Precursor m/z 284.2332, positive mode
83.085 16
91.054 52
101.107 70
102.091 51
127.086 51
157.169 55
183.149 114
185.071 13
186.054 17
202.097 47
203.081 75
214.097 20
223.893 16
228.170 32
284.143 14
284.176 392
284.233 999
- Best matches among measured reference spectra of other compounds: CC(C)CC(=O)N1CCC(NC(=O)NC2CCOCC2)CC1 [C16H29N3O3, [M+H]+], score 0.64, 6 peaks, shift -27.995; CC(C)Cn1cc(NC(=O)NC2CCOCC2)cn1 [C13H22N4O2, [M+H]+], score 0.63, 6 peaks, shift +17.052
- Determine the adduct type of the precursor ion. [M+H]+
- Candidate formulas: C15H29N3O2 (-0.2 ppm)
- What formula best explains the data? C15H29N3O2
- What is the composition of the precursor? C15H30N3O2+
- Determine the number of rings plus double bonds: 3
- Functional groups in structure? tertiary amine; urea; piperidine
- In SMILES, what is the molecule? CC(C)(C)N1CCC(NC(=O)NCC2CCCO2)CC1
- Instrument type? Orbitrap ID-X
- Collision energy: 20% (normalized)
